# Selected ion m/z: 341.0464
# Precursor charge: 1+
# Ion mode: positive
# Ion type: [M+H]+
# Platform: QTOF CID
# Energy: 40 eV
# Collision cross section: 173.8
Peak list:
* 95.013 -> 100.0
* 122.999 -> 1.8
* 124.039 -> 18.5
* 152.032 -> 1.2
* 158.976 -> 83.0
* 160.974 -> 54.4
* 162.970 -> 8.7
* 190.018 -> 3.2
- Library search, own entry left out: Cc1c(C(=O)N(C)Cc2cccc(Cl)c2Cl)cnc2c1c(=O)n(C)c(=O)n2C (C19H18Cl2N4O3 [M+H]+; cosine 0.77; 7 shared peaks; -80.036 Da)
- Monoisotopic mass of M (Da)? 340.0381
- Candidate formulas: C9H18ClFO8S (-1.1 ppm), C15H14Cl2N2O3 (+2.9 ppm), C14H13F5S2 (+3.6 ppm), C8H19ClFN2O5PS (-9.9 ppm); 135 CHNOPSFCl formulas within 10 ppm
- What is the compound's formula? C15H14Cl2N2O3
- Interpret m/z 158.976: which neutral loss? C8H10N2O3
- Anyone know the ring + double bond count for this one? 9
- Substructures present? amide, benzene ring, furan, aryl chloride
- Connectivity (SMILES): Clc1ccc(CN(C)C(=O)CNC(=O)c2ccco2)c(Cl)c1
